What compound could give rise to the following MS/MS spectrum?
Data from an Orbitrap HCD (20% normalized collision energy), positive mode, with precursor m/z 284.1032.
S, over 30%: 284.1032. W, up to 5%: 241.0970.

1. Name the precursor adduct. [M+H]+
2. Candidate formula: C15H13N3O3
3. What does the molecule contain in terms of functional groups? phenol, benzene ring
4. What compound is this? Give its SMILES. c1(O)ccc(-c2n[nH]c(=O)n2-c2ccc(C)cc2)c(O)c1
